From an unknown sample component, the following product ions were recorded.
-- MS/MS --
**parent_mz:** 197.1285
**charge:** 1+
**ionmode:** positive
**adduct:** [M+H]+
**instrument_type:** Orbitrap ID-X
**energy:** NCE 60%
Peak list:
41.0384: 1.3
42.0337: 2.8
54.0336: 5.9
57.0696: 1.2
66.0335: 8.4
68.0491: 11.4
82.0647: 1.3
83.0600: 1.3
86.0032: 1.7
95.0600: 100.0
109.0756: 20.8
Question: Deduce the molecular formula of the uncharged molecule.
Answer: C10H16N2O2
Question: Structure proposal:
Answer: CC(C)(C)Cc1cn[nH]c1CC(=O)O
